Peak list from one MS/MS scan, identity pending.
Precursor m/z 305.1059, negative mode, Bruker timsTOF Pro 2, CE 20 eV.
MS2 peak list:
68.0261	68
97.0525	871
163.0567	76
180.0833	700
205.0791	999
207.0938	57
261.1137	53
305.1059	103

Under [M-H]-, neutral M equals 305.1059 + 1.0073 = 306.1132 Da.
Mass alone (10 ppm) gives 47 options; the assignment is C14H15FN4O3, error +1.2 ppm, RDBE 9.
Main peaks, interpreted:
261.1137 C13H14FN4O-, loss of carbon dioxide (CO2)
180.0833 C10H11FNO-, loss of C4H3N3O2
163.0567 C10H8FO-, loss of C4H6N4O2
68.0261 C2H2N3-, loss of C12H12FNO3
Which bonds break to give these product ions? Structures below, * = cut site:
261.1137 *Cn1cnc(NC(=O)CC(C)c2ccc(F)cc2)n1
180.0833 *NC(=O)CC(C)c1ccc(F)cc1
163.0567 *C(=O)CC(C)c1ccc(F)cc1
68.0261 *c1ncn(*)n1
What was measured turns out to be CC(CC(=O)Nc1ncn(CC(=O)O)n1)c1ccc(F)cc1, i.e. C14H15FN4O3.
